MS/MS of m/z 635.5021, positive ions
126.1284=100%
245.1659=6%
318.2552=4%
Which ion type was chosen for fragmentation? [2M+H]+. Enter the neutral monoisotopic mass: 317.2467. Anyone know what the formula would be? C19H31N3O. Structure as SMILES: c1cc(C(=O)N(CC)CC)ccc1NCC1CCN(CC)CC1. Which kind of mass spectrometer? Bruker timsTOF Pro 2. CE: 60 eV. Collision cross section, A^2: 261.4.
